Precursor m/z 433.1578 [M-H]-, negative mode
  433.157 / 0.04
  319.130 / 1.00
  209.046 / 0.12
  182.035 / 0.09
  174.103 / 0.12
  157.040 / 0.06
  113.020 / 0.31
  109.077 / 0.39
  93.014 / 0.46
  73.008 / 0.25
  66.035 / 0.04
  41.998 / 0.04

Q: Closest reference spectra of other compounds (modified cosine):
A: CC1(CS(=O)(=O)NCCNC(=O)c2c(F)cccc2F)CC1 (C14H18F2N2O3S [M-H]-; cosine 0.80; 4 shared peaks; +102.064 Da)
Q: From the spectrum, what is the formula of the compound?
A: C23H20F2N6O
Q: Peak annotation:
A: 113.020 C6H3F2-, 109.077 C6H9N2-, 93.014 C6H2F-
Q: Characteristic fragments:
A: 41.998 = cyanate
Q: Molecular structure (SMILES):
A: n1c(C)c(C)c(C)n1-c1ccc(Nc2ccc(NC(=O)c3c(F)cccc3F)cc2)nn1
Q: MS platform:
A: Orbitrap ID-X, MSn scans merged into one pseudo-MS2
Q: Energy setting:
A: stepped or merged NCE 20/30/40/60
